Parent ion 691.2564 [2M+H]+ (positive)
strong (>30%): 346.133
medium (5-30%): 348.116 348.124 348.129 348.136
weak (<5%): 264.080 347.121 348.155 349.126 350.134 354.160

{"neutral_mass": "345.1244", "formula": "C18H20ClN3O2", "fragments": "264.080 C14H15ClNO2+", "smiles": "Cn1cc(C2CCCN2C(=O)C2COc3ccc(Cl)cc3C2)cn1", "instrument": "Bruker timsTOF Pro 2", "collision_energy": "20 eV"}
